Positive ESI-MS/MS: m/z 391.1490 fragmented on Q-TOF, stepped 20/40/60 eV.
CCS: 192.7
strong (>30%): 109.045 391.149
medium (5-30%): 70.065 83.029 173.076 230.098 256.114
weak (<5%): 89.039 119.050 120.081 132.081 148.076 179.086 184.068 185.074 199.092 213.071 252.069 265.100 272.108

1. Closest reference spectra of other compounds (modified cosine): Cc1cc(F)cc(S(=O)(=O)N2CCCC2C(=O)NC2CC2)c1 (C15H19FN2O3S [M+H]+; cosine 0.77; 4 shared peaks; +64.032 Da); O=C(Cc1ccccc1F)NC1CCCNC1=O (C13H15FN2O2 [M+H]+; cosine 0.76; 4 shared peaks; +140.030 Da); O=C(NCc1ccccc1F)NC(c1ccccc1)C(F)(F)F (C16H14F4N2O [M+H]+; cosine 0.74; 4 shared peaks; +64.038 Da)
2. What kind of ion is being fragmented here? [M+H]+
3. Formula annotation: C20H23FN2O3S
4. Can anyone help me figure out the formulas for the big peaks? 256.114 C16H15FNO+; 109.045 C7H6F+; 70.065 C4H8N+
5. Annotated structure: c1(F)cccc(CN(C)C(=O)c2cc(S(=O)(=O)N3CCCC3)ccc2C)c1
